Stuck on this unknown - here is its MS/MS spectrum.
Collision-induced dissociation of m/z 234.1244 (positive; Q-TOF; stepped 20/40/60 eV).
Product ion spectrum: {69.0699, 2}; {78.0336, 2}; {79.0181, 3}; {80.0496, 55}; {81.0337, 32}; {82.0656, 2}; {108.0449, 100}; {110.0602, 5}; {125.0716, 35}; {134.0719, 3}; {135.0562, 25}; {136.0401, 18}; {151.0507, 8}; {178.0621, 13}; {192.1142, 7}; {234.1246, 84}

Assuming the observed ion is [M+H-CH3OH]+, M is 234.1244 + 31.0189 = 265.1433 Da.
With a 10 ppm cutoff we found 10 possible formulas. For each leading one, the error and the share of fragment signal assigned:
C10H20FN3O4 -1.7 ppm, 45%
C13H19N3O3 +2.6 ppm, 100%
C8H20ClN7O +5.9 ppm, 69%
C7H20N7O2P +6.5 ppm, 90%
On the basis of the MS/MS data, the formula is C13H19N3O3 (+2.6 ppm; 6 rings and double bonds).
Peak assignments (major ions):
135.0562 C7H7N2O+, loss of C5H9NO
125.0716 C6H9N2O+, loss of C6H7NO
108.0449 C6H6NO+, loss of C6H10N2O
81.0337 C5H5O+, loss of C7H11N3O
80.0496 C5H6N+, loss of C7H10N2O2
Compound: COCc1ccc(CNc2nnc(C(C)(C)C)o2)o1; Formula: C13H19N3O3
